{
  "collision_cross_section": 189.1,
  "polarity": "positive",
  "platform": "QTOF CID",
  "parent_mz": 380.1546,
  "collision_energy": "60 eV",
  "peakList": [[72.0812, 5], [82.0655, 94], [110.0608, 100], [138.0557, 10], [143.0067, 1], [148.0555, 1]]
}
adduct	[M+H]+
neutral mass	379.1463
precursor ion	C19H24ClFN3O2+
fragments	138.0557 C7H8NO2+; 82.0655 C5H8N+; 72.0812 C4H10N+
formula	C19H23ClFN3O2
rdbe	9
groups	amide; tertiary amine; benzene ring; pyrrolidine; aryl fluoride; aryl chloride
smiles	CCc1nc(C)c(C(=O)NCC(c2c(F)cccc2Cl)N2CCCC2)o1
name	N-[2-(2-chloro-6-fluorophenyl)-2-(pyrrolidin-1-yl)ethyl]-2-ethyl-4-methyl-1,3-oxazole-5-carboxamide
